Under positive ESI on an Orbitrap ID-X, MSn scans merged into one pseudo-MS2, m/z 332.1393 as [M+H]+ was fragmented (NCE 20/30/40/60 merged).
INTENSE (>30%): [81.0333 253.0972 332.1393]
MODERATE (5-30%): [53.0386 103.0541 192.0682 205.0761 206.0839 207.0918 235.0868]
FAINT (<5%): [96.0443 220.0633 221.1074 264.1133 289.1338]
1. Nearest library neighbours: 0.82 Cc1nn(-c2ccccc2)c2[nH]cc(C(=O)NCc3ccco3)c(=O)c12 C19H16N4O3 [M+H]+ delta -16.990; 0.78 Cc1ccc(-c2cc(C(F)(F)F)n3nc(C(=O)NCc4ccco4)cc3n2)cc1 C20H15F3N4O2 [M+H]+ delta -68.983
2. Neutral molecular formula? C20H17N3O2
3. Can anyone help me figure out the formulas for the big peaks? 206.0839 C14H10N2+; 81.0333 C5H5O+; 53.0386 C4H5+
4. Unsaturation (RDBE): 14
5. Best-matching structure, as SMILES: Cc1ccc(-c2c(C(=O)NCc3ccco3)nc3ccccn23)cc1
6. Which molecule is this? N-[(FURAN-2-YL)METHYL]-3-(4-METHYLPHENYL)IMIDAZO[1,2-A]PYRIDINE-2-CARBOXAMIDE
